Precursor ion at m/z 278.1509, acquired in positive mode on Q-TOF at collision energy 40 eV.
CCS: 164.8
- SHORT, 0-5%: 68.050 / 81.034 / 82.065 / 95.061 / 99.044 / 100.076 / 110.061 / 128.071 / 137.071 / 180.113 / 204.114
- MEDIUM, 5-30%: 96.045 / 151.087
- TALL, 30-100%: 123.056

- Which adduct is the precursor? [M+H]+
- Neutral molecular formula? C14H19N3O3
- Any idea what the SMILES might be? CCOc1ncnc2c1CN(C(C(=O)O)C1CC1)CC2
